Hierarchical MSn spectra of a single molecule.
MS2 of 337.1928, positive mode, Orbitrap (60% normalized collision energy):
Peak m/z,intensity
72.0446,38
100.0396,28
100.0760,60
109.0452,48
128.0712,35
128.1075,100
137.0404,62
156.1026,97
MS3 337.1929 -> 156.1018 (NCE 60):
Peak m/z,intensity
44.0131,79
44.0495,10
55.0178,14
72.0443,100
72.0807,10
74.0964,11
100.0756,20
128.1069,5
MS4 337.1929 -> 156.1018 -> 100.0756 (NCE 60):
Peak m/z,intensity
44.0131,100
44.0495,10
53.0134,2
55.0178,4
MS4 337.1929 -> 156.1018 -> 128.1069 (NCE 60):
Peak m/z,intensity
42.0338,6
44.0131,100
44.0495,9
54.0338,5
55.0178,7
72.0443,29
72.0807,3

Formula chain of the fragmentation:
C18H26FN2O3+ -(C10H12FNO)-> C8H14NO2+ -(C3H4O)-> C5H10NO+
C18H26FN2O3+ -(C10H12FNO)-> C8H14NO2+ -(CO)-> C7H14NO+
What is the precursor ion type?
[M+H]+
Elemental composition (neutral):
C18H25FN2O3
What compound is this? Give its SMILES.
CCN(CC)C(=O)CCC(=O)N1CCC(Oc2cccc(F)c2)C1
